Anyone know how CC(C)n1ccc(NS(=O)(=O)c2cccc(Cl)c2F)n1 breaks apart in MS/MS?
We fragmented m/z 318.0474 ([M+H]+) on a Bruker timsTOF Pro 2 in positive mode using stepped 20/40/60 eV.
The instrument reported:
large, above 30% of base peak at m/z 318.0477 [C12H14ClFN3O2S+]	276.0007 [C9H8ClFN3O2S+]	83.0481	82.0403 [C3H4N3+].
medium, 5-30% at m/z 183.0129	210.0234	175.0545	194.9679 [C6H5ClFO2S+]	176.9577 [C6H3ClFOS+]	125.0955	128.9910.
small, below 5% at m/z 110.0718 [C5H8N3+]	124.0874 [C6H10N3+].
